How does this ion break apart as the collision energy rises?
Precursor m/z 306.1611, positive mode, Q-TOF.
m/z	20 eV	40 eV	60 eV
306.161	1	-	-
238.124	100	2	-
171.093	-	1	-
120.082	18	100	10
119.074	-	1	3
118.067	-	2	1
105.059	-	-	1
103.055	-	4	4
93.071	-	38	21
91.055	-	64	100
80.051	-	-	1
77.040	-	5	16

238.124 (C16H16NO+) is most intense at low collision energy but is overtaken by 91.055 (C7H7+) at high collision energy.
Adduct	[M+H]+
Fragments	238.124 C16H16NO+, 120.082 C8H10N+, 93.071 C7H9+, 91.055 C7H7+, 77.040 C6H5+
Formula	C19H19N3O
Smiles	O=C(Cc1ccccc1)NCc1ccc(Cn2cccn2)cc1
